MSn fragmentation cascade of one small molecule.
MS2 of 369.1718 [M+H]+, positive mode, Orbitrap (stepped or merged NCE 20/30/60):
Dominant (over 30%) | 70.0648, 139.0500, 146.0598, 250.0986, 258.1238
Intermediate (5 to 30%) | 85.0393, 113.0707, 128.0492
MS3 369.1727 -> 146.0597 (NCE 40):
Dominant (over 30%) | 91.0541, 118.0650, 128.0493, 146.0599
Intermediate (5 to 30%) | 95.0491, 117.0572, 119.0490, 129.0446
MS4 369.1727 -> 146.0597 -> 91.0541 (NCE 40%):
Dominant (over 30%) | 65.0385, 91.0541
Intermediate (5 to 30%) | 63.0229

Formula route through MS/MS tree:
C20H22FN4O2+ -(C11H14FN3O)-> C9H8NO+ -(C2HNO)-> C7H7+
formula: C20H21FN4O2
smiles: O=C(Nc1ccc(F)cc1)NC1CCN(C(=O)N2CCc3ccccc32)C1
